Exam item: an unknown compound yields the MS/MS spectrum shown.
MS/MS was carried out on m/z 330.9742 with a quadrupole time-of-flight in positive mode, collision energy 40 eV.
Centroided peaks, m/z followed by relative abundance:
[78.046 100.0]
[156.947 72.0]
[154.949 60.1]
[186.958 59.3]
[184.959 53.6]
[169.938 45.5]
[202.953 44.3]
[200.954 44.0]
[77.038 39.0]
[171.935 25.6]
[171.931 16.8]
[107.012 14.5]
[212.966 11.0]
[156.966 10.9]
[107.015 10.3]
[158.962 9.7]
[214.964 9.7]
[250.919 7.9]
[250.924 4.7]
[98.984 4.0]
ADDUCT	[M+H]+
PRECURSOR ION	C11H12BrN2O3S+
FORMULA	C11H11BrN2O3S
RDBE	7
SMILES	COc1cc(S(=O)(=O)n2ccnc2C)ccc1Br
